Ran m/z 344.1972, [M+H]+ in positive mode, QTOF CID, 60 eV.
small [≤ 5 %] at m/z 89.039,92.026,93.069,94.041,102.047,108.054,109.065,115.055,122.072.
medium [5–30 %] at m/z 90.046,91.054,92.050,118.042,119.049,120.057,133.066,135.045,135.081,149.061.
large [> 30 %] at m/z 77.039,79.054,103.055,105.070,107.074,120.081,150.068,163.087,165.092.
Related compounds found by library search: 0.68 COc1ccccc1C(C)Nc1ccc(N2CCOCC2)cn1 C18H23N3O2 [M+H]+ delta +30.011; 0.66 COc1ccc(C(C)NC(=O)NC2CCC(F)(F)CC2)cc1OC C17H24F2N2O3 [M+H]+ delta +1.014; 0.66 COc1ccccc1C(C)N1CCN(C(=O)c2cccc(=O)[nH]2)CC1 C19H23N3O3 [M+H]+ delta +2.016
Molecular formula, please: C19H25N3O3
Neutral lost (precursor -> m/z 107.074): C12H17N2O3
Which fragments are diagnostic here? 91.054 = benzyl/tropylium, 77.039 = phenyl
Molecular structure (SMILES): COc1ccc(C(C)NC(=O)NCCc2ccc(C)nc2)c(OC)c1
